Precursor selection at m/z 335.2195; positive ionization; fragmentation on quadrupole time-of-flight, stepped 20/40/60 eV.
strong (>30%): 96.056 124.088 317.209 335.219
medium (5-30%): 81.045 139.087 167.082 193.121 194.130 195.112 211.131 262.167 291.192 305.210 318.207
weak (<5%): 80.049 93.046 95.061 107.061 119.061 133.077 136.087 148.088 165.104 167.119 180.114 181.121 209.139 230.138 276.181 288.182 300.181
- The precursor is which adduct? [M+H]+
- Which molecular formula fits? C16H26N6O2
- What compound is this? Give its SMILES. CCn1nc(C)c(CNC2CCOC2c2cnn(CCOC)c2)n1
